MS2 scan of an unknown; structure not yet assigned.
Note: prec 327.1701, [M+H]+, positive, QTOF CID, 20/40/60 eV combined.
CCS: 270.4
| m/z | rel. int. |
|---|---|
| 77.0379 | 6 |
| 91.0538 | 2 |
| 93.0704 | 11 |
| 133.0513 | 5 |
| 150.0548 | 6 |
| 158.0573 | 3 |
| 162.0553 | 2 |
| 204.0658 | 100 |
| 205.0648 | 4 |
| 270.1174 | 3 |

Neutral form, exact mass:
326.1630
What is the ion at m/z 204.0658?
C11H10NO3+
Loss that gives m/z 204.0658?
C8H13N
Hallmark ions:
77.0379 = phenyl
Predicted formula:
C19H22N2O3
Sum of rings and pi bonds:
10
Molecule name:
N-[2-(cyclopropylcarbamoyl)-4-methoxyphenyl]bicyclo[2.2.1]hept-5-ene-2-carboxamide
What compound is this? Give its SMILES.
COc1ccc(NC(=O)C2CC3C=CC2C3)c(C(=O)NC2CC2)c1
